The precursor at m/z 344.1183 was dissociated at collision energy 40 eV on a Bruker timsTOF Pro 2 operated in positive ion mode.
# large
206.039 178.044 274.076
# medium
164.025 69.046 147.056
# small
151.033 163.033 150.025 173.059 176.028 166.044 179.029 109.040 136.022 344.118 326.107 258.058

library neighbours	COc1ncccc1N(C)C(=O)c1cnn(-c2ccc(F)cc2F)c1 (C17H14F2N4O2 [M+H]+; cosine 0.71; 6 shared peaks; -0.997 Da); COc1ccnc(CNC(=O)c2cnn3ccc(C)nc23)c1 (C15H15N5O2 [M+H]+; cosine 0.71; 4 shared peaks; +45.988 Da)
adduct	[M+H]+
formula	C16H17N5O2S
fragments	274.076 C12H12N5OS+, 206.039 C9H8N3OS+, 178.044 C8H8N3S+
name	N-{6-[2-(1H-imidazol-1-yl)acetamido]-1,3-benzothiazol-2-yl}butanamide
smiles	CCCC(=O)Nc1nc2ccc(NC(=O)Cn3ccnc3)cc2s1
